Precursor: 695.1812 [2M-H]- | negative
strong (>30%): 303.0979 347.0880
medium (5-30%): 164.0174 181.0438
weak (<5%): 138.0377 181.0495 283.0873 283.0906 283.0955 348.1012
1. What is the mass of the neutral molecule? 348.0944
2. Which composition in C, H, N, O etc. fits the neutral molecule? C17H17FN2O3S
3. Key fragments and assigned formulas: 181.0438 C8H9N2OS-, 164.0174 C8H6NOS-
4. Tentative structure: O=C(O)C1CCC(=O)N(CCc2ccccc2F)C1c1cscn1
5. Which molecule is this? 1-[2-(2-fluorophenyl)ethyl]-6-oxo-2-(1,3-thiazol-4-yl)piperidine-3-carboxylic acid
6. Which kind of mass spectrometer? Bruker timsTOF Pro 2
7. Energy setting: 40 eV
8. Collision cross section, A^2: 251.1
